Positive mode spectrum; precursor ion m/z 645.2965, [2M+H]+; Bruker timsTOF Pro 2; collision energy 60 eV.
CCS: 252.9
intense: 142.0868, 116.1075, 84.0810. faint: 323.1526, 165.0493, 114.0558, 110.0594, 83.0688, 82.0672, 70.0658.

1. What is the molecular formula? C17H23ClN2O2
2. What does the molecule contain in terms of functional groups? methoxy; urea; benzene ring; piperidine; aryl chloride
3. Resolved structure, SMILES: COC1CCN(C(=O)NC2CC(c3cccc(Cl)c3)C2)CC1
